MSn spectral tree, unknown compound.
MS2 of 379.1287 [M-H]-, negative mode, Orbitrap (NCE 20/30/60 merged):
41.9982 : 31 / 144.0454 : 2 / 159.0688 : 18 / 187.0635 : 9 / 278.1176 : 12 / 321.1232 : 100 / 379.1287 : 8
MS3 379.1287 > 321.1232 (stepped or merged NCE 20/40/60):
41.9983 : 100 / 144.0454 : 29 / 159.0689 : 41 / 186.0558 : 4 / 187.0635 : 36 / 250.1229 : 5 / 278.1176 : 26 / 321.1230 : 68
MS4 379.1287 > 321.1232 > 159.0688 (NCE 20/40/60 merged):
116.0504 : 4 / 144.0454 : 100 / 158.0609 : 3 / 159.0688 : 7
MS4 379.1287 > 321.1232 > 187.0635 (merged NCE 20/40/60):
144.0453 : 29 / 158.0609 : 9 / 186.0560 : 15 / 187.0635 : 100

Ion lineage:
C21H19N2O5- -(C2H2O2)-> C19H17N2O3- -(C8H8NO)-> C11H9NO2-
formula	C21H20N2O5
smiles	C(C)c1c(C(=O)C(N)=O)c2c(OCC(=O)O)cccc2n1Cc1ccccc1
name	Varespladib
